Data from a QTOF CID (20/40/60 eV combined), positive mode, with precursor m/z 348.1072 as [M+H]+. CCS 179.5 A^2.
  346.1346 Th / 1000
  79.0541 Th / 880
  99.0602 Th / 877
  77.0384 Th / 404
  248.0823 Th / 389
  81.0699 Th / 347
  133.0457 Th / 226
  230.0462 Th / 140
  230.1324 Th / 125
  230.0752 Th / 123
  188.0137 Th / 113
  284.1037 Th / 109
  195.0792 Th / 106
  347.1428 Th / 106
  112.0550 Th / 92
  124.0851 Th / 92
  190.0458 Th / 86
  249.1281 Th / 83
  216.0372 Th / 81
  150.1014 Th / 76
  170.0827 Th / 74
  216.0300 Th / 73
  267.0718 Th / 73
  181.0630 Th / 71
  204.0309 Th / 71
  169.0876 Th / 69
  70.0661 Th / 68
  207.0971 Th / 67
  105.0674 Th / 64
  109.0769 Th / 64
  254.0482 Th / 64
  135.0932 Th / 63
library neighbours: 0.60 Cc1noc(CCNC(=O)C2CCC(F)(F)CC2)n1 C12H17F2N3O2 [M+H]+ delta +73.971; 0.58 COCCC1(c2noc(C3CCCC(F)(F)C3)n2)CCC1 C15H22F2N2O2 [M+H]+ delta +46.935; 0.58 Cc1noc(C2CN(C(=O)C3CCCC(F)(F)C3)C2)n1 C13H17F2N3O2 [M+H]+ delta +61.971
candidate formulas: C12H24Cl2FN3OS (-0.6 ppm), C15H19F2NO4S (-1.0 ppm), C15H17ClF3N3O (-3.7 ppm), C13H22ClF3NO2P (-8.5 ppm); 83 CHNOPSFCl formulas within 10 ppm
formula: C15H19F2NO4S
smiles: O=C(O)CC1CCCN(S(=O)(=O)CCc2c(F)cccc2F)C1
name: 2-{1-[2-(2,6-difluorophenyl)ethanesulfonyl]piperidin-3-yl}acetic acid
